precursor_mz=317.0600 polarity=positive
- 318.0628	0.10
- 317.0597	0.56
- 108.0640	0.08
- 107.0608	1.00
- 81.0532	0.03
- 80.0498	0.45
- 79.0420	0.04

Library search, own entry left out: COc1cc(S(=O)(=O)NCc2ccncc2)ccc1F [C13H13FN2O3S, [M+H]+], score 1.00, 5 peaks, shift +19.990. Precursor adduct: [M+H]+. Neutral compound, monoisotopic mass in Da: 316.0518. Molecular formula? C15H12N2O4S. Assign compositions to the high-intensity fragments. 107.0608 C6H7N2+; 80.0498 C5H6N+; 79.0420 C5H5N+. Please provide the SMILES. O=c1ccc2cc(S(=O)(=O)NCc3ccncc3)ccc2o1. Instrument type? Bruker timsTOF Pro 2. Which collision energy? stepped 20/40/60 eV. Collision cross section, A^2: 180.6.
